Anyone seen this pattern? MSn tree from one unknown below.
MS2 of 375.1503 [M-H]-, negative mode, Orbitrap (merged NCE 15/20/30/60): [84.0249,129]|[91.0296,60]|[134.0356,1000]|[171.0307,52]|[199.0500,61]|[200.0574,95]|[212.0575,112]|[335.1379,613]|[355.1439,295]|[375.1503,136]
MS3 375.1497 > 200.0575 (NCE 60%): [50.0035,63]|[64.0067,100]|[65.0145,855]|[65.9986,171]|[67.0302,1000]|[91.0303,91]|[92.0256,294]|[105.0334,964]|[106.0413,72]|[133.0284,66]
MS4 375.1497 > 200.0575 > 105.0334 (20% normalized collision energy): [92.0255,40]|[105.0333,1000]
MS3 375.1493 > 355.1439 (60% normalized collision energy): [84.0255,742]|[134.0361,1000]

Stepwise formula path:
C16H17F2N8O- -(C7H11F2N3)-> C9H6N5O- -(C4H3N2O)-> C5H3N3-
C16H17F2N8O- -(FH)-> C16H16FN8O-
Formula:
C16H18F2N8O
What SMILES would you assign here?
O=C(Nc1cnn(Cc2nnc3n2CCCC3)c1)c1ccnn1CC(F)F
